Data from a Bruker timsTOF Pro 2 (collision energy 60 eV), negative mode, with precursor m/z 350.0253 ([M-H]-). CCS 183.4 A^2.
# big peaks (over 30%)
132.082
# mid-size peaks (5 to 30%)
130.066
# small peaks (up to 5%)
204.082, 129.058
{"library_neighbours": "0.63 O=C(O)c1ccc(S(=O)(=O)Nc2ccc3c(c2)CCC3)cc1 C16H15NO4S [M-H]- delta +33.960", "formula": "C16H14ClNO4S", "precursor_ion": "C16H13ClNO4S-", "rdbe": "10", "groups": "carboxylic acid; aniline nitrogen; sulfonamide; benzene ring; aryl chloride", "smiles": "O=C(O)c1ccc(Cl)c(S(=O)(=O)Nc2ccc3c(c2)CCC3)c1"}
